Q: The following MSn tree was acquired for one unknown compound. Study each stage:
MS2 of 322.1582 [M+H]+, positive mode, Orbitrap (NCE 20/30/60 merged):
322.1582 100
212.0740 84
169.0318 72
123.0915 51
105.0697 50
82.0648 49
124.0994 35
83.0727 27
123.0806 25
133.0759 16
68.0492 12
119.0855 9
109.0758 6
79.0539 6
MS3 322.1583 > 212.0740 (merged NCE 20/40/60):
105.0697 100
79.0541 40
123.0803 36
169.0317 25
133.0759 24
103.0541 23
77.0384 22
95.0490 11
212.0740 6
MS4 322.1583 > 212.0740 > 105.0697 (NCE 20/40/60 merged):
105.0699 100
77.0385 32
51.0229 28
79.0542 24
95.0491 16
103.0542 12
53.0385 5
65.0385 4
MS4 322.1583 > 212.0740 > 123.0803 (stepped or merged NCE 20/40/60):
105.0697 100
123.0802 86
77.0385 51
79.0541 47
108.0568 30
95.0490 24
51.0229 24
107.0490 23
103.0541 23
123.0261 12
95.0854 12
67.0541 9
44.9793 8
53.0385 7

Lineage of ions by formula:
C16H24N3O2S+ -(C6H10N2)-> C10H14NO2S+ -(C2H5NO2S)-> C8H9+
{"formula": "C16H23N3O2S", "smiles": "c1c(C)ccc(C)c1S(=O)(=O)N(C)Cc1c(C)nn(C)c1C"}
